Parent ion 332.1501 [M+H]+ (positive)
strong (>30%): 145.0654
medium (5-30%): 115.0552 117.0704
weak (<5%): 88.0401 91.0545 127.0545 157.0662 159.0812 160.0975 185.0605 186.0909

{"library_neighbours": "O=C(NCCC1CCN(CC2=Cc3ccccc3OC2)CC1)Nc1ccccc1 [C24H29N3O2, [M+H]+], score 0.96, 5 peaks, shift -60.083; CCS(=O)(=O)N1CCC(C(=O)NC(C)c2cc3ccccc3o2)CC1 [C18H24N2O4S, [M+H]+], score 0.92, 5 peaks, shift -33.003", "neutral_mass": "331.1420", "candidate_formulas": "C9H23F2N7S2 (+1.2 ppm), C18H21NO5 (+2.6 ppm), C16H23F2NO2S (+3.2 ppm), C12H23F2NO7 (-4.3 ppm); 43 CHNOPSFCl formulas within 10 ppm", "formula": "C18H21NO5", "precursor_ion": "C18H22NO5+", "fragments": "145.0654 C10H9O+; 127.0545 C10H7+; 117.0704 C9H9+; 115.0552 C9H7+; 91.0545 C7H7+", "rdbe": "9", "smiles": "c1cccc2cc(C(C)C(=O)N(CC(=O)O)C3CCOCC3)oc12", "instrument": "Bruker timsTOF Pro 2", "collision_energy": "40 eV", "ccs": "178.9"}
